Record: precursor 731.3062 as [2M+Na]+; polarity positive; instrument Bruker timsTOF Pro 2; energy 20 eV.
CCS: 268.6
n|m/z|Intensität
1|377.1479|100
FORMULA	C20H22N2O4
